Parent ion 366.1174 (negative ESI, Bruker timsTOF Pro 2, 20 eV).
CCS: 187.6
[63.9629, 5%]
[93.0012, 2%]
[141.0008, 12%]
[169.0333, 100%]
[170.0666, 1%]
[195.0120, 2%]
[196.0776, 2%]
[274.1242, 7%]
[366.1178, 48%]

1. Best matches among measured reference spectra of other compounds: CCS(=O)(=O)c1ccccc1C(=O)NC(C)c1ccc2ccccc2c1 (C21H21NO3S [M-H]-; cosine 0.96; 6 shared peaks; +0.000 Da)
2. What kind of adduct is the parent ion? [M-H]-
3. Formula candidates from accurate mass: C14H21N7OS2 (-0.6 ppm), C21H21NO3S (+1.3 ppm), C16H24F3NOS2 (-1.3 ppm), C16H16F3N5O2 (-2.5 ppm), C10H22Cl2F3N7 (-5.2 ppm); 90 CHNOPSFCl formulas within 10 ppm
4. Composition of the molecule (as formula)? C21H21NO3S
5. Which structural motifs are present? amide, sulfone, benzene ring
6. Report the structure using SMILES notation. CCS(=O)(=O)c1ccccc1C(=O)NC(C)c1cccc2ccccc12
